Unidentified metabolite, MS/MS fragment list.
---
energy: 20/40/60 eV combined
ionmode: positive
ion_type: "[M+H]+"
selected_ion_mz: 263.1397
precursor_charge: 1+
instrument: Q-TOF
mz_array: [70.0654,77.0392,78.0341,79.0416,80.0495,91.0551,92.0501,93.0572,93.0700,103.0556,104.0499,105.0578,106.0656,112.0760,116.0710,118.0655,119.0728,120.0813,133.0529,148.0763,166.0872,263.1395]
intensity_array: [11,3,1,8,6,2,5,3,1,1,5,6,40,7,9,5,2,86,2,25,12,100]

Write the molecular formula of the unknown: C14H18N2O3
Library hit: 1-[3-(pyridin-4-yl)butanoyl]pyrrolidine-2-carboxylic acid
Proposed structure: CC(CC(=O)N1CCCC1C(=O)O)c1ccncc1
